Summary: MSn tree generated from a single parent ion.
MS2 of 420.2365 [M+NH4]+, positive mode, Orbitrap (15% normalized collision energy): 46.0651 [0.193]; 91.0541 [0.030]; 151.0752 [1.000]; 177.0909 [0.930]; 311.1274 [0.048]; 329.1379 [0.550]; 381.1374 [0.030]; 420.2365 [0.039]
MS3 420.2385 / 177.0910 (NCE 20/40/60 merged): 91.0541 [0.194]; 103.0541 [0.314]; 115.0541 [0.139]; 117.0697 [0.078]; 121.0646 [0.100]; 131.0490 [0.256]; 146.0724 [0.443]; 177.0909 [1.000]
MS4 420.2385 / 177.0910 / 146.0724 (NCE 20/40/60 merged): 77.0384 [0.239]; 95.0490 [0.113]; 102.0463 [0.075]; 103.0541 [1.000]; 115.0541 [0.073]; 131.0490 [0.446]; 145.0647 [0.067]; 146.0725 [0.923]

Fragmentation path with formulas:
C23H34NO6+, minus C12H21NO4 gives C11H13O2+, minus CH3O gives C10H10O+
{"formula": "C23H30O6", "smiles": "COc1ccc(CCC(O)c2cccc(OCC(=O)OC(C)(C)C)c2)cc1OC"}
